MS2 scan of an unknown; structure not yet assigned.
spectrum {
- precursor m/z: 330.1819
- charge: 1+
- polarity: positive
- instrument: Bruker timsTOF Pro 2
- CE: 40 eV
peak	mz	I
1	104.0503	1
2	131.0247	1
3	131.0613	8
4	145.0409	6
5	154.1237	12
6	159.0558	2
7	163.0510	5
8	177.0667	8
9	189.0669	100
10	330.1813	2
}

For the [M+H]+ case the neutral comes to 330.1819 - 1.0073 = 329.1746 Da.
The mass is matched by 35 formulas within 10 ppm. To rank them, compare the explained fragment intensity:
C18H23N3O3 +2.1 ppm, 100%
C14H27F3NO2P +4.5 ppm, 99%
C16H28NO4P -3.0 ppm, 95%
Assigned: C18H23N3O3; ppm error +2.1; rings + double bonds 9.
Peak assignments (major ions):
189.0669 C10H9N2O2+, loss of C8H15NO
177.0667 C9H9N2O2+, loss of C9H15NO
154.1237 C9H16NO+, loss of C9H8N2O2
145.0409 C8H5N2O+, loss of C10H19NO2
131.0613 C8H7N2+, loss of C10H17NO3
Substructure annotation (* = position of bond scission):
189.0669 *Cc1cn2cccc(C(=O)OC)c2n1
177.0667 *c1cn2cccc(C(=O)OC)c2n1
154.1237 *CN1CCOC2CCCCC21
145.0409 *C(=O)c1cccn2cc(*)nc12
Candidate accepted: COC(=O)c1cccn2cc(CN3CCOC4CCCCC43)nc12, C18H23N3O3.
